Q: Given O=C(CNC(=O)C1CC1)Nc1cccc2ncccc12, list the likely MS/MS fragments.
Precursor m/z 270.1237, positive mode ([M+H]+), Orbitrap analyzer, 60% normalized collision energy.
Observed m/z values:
strong (>30%): 69.0334 145.0761 157.0761
medium (5-30%): 41.0386 128.0495 171.0556 185.0712
weak (<5%): 118.0651 129.0574 130.0652 144.0684 146.0600 156.0683
